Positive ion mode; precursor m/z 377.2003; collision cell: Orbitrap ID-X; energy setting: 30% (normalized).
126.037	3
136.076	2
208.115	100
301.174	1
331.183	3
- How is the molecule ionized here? [M+H]+
- Monoisotopic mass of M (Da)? 376.1933
- MolecularFormula: C19H28N4O2S
- Which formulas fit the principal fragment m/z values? 208.115 C12H18NS+
- What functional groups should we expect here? alcohol; thiazole
- Substance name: 4-{1-[(5,5,7,7-tetramethyl-4,5,6,7-tetrahydro-1,3-benzothiazol-2-yl)methyl]-1H-1,2,3-triazol-4-yl}oxan-4-ol
- Candidate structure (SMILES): C1(C)(C)Cc2nc(Cn3cc(C4(O)CCOCC4)nn3)sc2C(C)(C)C1
